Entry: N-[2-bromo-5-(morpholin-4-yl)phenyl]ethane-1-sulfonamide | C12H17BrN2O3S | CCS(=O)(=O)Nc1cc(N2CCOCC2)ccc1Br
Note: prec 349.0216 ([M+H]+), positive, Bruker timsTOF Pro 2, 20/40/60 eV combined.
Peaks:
Ion m/z	int	Annotation
270.1041	100.0	C12H18N2O3S+
349.0224	52.8	C12H18BrN2O3S+
256.0214	32.6	C10H13BrN2O+
212.0619	32.3	C9H12N2O2S+
147.0922	14.3	C9H11N2+
119.0611	13.0
177.1023	11.1	C10H13N2O+
150.0921	9.5
92.0502	9.1
197.9790	8.2	C7H7BrN2+
133.0764	8.1
120.0680	8.0
